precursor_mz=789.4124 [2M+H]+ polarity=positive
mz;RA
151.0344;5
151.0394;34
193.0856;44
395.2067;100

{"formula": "C22H26N4O3", "groups": "amide; methoxy; benzene ring; pyridine; piperidine", "smiles": "COc1cc(C(=O)N2CCC(c3nnc4ccccn34)CC2)ccc1OC(C)C", "instrument": "Bruker timsTOF Pro 2", "collision_energy": "20/40/60 eV combined", "ccs": "284.7"}
